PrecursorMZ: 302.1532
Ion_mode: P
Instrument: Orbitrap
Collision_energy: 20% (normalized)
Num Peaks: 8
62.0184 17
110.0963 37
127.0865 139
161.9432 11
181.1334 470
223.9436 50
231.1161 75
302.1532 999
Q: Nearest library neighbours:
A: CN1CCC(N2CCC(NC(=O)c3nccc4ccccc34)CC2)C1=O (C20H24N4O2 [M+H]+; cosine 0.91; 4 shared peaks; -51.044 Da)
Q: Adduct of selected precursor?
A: [M+H]+
Q: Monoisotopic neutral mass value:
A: 301.1460
Q: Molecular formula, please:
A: C13H23N3O3S
Q: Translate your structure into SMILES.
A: CN1CCC(N2CCC(NS(=O)(=O)C3CC3)CC2)C1=O
